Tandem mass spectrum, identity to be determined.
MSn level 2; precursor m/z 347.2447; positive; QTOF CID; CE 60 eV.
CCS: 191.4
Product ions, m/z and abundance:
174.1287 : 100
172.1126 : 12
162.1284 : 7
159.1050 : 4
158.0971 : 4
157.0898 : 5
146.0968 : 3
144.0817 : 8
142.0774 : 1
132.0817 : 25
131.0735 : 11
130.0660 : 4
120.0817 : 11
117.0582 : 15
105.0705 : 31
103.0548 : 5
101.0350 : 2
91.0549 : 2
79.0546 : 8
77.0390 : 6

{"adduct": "[M+H]+", "formula": "C19H30N4O2", "smiles": "c1(CNC(=O)NCC(=O)NC(C)(C)C)ccc(C)cc1N1CCCC1"}
